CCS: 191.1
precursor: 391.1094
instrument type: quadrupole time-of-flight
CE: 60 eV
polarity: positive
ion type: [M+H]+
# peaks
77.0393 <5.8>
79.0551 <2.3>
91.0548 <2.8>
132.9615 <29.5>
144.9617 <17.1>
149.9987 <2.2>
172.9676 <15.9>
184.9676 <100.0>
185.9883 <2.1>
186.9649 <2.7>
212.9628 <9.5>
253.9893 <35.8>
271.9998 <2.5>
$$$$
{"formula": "C19H20Cl2N4O", "smiles": "Cc1nc(C(=O)N2CC(C3CC3)C2C2CC2)nn1-c1c(Cl)cccc1Cl"}
